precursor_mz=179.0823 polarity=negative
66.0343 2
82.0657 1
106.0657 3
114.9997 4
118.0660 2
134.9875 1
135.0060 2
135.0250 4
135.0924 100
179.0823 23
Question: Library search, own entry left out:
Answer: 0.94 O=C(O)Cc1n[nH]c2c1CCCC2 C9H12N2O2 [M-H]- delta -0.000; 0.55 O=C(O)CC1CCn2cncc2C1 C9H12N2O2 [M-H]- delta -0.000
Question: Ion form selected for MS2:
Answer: [M-H]-
Question: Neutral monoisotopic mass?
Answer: 180.0899
Question: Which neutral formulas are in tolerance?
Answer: C9H12N2O2 (-1.7 ppm), C4H13ClN6 (+3.1 ppm)
Question: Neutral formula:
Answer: C9H12N2O2
Question: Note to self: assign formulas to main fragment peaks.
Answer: 135.0924 C8H11N2-, 106.0657 C7H8N-
Question: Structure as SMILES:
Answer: Cn1nc2c(c1C(=O)O)CCCC2
Question: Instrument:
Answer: Orbitrap ID-X
Question: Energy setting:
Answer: NCE 20
